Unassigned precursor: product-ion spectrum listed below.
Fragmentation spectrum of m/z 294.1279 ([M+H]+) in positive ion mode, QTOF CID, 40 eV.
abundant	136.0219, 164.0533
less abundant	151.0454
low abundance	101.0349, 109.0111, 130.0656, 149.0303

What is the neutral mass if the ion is [M+H]+? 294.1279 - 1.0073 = 293.1206 Da.
Exam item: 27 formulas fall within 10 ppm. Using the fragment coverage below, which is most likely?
C11H20FN3O3S -1.1 ppm, 10%
C14H19N3O2S +2.8 ppm, 100%
C12H24NO3PS -2.8 ppm, 8%
C9H20ClN7S +5.7 ppm, 8%
C9H17F2N7S -9.5 ppm, 96%
The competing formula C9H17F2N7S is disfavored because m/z 101.0349, explained by C14H19N3O2S as C3H5N2O2+, is not a subformula ion of it.
C14H19N3O2S accounts for the largest share of fragment intensity and is selected (+2.8 ppm, RDBE 7).
Fragment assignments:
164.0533 C9H10NS+, loss of C5H10N2O2
151.0454 C8H9NS+, loss of C6H11N2O2
149.0303 C8H7NS+, loss of C6H13N2O2
136.0219 C7H6NS+, loss of C7H14N2O2
130.0656 C9H8N+, loss of C5H12N2O2S
101.0349 C3H5N2O2+, loss of C11H15NS
Final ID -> CC(C)NC(=O)NC(=O)CN1CCSc2ccccc21 | C14H19N3O2S
